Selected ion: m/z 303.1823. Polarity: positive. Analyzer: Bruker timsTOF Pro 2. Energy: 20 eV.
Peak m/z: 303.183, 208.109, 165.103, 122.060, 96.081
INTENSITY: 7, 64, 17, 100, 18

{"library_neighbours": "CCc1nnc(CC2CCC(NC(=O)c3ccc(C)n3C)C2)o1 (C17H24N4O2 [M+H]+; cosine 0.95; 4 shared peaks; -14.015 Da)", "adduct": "[M+H]+", "candidate_formulas": "C11H25F3N4S (-0.6 ppm), C16H22N4O2 (+2.5 ppm), C15H27ClN2O2 (-3.6 ppm), C11H22F4N4O (+6.8 ppm), C9H19FN10O (+7.6 ppm); 16 CHNOPSFCl formulas within 10 ppm", "formula": "C16H22N4O2", "precursor_ion": "C16H23N4O2+", "smiles": "Cc1nnc(CC2CCC(NC(=O)c3ccc(C)n3C)C2)o1"}
